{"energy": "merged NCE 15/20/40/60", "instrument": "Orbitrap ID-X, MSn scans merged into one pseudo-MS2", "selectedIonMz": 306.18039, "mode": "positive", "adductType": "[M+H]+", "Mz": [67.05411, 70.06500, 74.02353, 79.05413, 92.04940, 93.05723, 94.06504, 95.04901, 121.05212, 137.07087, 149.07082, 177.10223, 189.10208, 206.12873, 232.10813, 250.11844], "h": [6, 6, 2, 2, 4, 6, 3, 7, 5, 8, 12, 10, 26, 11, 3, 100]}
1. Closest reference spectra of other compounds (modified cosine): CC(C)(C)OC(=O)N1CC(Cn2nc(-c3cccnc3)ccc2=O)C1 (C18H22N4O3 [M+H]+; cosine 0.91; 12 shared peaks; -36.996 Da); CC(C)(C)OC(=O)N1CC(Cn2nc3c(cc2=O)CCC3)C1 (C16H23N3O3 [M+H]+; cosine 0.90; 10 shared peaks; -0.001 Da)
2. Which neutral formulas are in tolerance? C16H23N3O3 (-2.7 ppm), C16H26ClF2N (+3.0 ppm), C9H23N9OS (-5.0 ppm); 8 CHNOPSFCl formulas within 5 ppm
3. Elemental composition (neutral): C16H23N3O3
4. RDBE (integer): 7
5. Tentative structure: CC(C)(C)OC(=O)N1CC(Cn2nc(C3CC3)ccc2=O)C1
